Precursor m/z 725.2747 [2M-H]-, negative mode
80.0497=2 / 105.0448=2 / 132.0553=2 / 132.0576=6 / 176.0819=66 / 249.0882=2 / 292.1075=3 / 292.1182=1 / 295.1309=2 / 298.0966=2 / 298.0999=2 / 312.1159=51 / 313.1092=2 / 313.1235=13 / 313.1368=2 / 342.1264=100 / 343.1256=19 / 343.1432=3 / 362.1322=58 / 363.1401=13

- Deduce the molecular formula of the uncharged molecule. C18H19F2N3O3
- Identify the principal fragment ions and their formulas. 362.1322 C18H18F2N3O3-; 342.1264 C18H17FN3O3-; 312.1159 C17H15FN3O2-
- how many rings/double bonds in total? 10
- What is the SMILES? CC1Cc2c(C(=O)NC3(c4c(F)cccc4F)COC3)n[nH]c2C(C)O1
- Which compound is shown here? rac-(5R,7S)-N-[3-(2,6-difluorophenyl)oxetan-3-yl]-5,7-dimethyl-1H,4H,5H,7H-pyrano[3,4-c]pyrazole-3-carboxamide
- Instrument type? Bruker timsTOF Pro 2
- CE: stepped 20/40/60 eV
- CCS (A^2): 265.7
